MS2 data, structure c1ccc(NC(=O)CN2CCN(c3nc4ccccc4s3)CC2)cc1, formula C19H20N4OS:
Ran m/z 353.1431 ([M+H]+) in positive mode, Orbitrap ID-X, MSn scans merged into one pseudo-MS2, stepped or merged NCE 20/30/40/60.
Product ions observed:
Strong (above 30% of base peak): [82.0651 [C5H8N+]	151.0324 [C7H7N2S+]	177.0481 [C9H9N2S+]	232.0905 [C12H14N3S+]	353.1429 [C19H21N4OS+]]
Medium (5-30%): [56.0494 [C3H6N+]	65.0385 [C5H5+]	80.0494 [C5H6N+]	109.0106	136.0215 [C7H6NS+]	150.0371	203.0638 [C11H11N2S+]]
